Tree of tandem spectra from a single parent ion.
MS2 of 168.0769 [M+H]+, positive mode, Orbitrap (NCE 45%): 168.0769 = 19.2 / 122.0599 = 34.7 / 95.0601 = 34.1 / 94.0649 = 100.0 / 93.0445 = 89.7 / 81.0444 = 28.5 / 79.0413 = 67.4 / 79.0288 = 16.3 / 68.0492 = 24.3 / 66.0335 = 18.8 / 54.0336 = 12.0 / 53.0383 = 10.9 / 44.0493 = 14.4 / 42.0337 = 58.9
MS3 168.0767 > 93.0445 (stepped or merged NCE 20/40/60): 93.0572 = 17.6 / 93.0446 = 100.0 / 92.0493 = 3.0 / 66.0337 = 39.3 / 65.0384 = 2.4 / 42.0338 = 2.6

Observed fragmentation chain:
C7H10N3O2+ -(C2H5NO2)-> C5H5N2+
Formula:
C7H9N3O2
Title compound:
6-(dimethylamino)pyridazine-3-carboxylic acid
SMILES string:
CN(C)c1ccc(C(=O)O)nn1
